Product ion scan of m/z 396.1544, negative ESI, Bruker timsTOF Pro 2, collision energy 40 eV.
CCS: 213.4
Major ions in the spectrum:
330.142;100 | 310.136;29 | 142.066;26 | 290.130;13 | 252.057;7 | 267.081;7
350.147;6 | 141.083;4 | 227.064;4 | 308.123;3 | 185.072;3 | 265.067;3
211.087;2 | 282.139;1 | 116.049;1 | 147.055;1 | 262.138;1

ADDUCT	[M+HCOO]-
FORMULA	C18H20F3N3O
SMILES	C(=O)(NC1CCCN(CC(F)(F)F)C1)c1ccc(C2(C#N)CC2)cc1
